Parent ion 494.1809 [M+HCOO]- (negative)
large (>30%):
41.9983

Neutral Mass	449.1830
Formula	C21H28ClN5O4
Fragments	41.9983 CNO-
Diagnostic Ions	41.9983 = cyanate
Smiles	c1ccc(C(C)(O)CNC(=O)Nc2cnn(CC(=O)N3CC(C)OC(C)C3)c2)cc1Cl
Instrument	Orbitrap ID-X
Collision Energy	60% (normalized)
